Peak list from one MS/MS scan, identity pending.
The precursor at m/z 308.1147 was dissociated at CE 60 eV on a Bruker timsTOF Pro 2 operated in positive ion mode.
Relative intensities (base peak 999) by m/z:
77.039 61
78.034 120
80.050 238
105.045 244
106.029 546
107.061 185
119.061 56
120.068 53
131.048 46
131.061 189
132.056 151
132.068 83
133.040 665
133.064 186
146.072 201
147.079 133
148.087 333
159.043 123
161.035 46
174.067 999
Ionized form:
[M+H]+
Which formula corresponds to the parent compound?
C16H13N5O2
Structure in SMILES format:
Cn1cnc2cc(NC(=O)c3cc(-c4ccco4)[nH]n3)ccc21
